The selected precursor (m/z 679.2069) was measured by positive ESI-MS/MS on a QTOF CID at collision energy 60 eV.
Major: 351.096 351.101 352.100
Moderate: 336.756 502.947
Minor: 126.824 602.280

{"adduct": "[2M+Na]+", "formula": "C14H20N2O5S", "precursor_ion": "C28H40N4NaO10S2+"}
